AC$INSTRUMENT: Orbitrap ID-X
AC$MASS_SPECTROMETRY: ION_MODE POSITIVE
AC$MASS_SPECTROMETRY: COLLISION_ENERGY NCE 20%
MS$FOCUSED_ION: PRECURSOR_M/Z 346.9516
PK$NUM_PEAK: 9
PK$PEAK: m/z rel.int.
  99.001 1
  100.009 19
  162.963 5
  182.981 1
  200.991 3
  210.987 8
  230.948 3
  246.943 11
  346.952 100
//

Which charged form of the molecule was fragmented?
[M+H]+
State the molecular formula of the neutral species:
C11H11BrN2O2S2
Structure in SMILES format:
Cc1cc(S(=O)(=O)Nc2nccs2)c(C)cc1Br
